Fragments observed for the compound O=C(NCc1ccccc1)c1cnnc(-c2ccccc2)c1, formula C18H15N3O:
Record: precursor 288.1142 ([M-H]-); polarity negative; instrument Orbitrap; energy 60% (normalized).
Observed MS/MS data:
(155.0609,10) "C10H7N2-"; (127.0548,100); (101.0392,25); (52.0188,14)
